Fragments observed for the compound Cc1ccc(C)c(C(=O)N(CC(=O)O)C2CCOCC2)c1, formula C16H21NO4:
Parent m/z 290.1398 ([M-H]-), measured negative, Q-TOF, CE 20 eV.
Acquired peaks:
strong (>30%): 162.0921 [C10H12NO-] 246.1501 [C15H20NO2-] 290.1410 [C16H20NO4-]
medium (5-30%): 105.0719 [C8H9-] 161.0842 198.1283 [C14H16N-] 216.1396 [C14H18NO-] 244.1345 [C15H18NO2-]
weak (<5%): 147.0810 [C10H11O-] 160.0767 [C10H10NO-]
Collision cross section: 173.5
